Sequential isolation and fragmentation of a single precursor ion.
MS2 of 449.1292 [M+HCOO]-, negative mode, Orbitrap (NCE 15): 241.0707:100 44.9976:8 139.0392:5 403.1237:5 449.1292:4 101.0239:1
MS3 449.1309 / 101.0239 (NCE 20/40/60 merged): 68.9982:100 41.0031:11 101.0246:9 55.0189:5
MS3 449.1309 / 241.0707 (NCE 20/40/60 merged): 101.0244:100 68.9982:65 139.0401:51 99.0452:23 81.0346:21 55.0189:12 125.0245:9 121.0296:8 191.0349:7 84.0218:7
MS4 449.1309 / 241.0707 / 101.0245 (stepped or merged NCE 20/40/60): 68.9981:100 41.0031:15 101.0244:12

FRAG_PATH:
C18H25O13-, minus C14H20O10 gives C4H5O3-
C18H25O13-, minus C7H12O7 gives C11H13O6-, minus C7H8O3 gives C4H5O3-
Neutral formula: C17H24O11. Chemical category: Prenol lipids / Terpene glycosides. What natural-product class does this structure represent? Terpenoids / Monoterpenoids. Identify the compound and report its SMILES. COC(=O)C1=COC(OC2OC(CO)C(O)C(O)C2O)C2C(CO)=CC(O)C12. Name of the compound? Feretoside. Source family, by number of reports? Rubiaceae.
